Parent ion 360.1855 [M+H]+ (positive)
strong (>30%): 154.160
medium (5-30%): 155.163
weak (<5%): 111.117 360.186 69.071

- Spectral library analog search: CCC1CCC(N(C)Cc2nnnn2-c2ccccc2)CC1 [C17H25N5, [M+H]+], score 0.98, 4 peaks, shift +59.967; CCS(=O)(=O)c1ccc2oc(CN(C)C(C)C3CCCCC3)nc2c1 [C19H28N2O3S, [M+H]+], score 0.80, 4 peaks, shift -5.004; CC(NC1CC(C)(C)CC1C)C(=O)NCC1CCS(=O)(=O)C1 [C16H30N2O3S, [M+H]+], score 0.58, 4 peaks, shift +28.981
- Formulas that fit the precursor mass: C18H25N5OS (+0.7 ppm), C13H28F2N3O4P (-0.9 ppm), C15H31F2NO2S2 (+5.0 ppm), C18H30FNOS2 (+8.2 ppm); 47 CHNOPSFCl formulas within 10 ppm
- Formula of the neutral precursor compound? C18H25N5OS
- Key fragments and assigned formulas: 154.160 C10H20N+, 111.117 C8H15+
- Elucidated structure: CN(Cc1nnc2n(C)c(=O)c3sccc3n12)C1CCC(C)(C)CC1
- Which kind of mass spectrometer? Bruker timsTOF Pro 2
- Collision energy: stepped 20/40/60 eV
- Collision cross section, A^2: 191.9
